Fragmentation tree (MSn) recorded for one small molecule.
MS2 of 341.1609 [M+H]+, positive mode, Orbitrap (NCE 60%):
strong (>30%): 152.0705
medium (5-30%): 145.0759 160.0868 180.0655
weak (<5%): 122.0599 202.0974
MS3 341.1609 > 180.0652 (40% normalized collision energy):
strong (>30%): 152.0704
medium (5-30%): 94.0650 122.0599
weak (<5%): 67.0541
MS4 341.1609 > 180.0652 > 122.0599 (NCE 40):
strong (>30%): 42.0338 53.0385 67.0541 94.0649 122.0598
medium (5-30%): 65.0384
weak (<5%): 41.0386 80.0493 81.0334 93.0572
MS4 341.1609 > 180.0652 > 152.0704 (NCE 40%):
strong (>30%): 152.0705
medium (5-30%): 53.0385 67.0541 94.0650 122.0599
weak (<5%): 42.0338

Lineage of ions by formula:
C18H21N4O3+ -(C9H11N3)-> C9H10NO3+ -(C2H2O2)-> C7H8NO+
C18H21N4O3+ -(C9H11N3)-> C9H10NO3+ -(CO)-> C8H10NO2+
1. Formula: C18H20N4O3
2. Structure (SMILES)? COc1cn(CC(=O)NCc2nc3ccccc3n2C)c(C)cc1=O
